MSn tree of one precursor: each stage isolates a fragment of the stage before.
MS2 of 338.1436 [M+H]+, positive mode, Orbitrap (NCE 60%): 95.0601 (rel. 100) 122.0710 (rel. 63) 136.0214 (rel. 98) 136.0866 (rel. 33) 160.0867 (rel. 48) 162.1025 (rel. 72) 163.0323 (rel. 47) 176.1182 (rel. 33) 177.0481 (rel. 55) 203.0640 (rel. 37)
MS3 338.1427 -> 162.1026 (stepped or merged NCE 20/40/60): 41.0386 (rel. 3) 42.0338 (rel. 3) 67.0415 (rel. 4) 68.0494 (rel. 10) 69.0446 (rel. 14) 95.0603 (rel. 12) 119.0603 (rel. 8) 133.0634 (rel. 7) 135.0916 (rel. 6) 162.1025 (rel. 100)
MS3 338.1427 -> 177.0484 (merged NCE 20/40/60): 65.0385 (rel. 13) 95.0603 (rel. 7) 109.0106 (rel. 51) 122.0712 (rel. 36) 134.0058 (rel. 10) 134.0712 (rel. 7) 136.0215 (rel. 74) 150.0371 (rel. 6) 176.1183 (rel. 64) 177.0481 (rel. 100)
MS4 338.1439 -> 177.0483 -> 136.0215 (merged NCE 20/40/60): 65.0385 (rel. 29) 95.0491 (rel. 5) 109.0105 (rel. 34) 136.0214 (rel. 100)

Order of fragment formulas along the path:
C18H20N5S+ -(C9H8N2S)-> C9H12N3+
C18H20N5S+ -(C9H11N3)-> C9H9N2S+ -(C2H3N)-> C7H6NS+
State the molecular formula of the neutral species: C18H19N5S. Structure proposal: Cc1ccc(N2CC3CN(c4nc5ccccc5s4)CC3C2)nn1.
